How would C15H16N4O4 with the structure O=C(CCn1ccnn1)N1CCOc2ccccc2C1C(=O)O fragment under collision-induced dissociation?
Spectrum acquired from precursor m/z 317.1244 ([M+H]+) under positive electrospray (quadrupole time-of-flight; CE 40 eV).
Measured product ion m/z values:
intense, 30-100%:
148.0768	121.0656	149.0607	131.0501
moderate, 5-30%:
248.0919	133.0298	192.0664	121.0300	98.0617	146.0605	91.0549	124.0507	215.1198
faint, 0-5%:
77.0399	119.0478	173.0801	248.1015	120.0817	120.0457
CCS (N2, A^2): 171.0
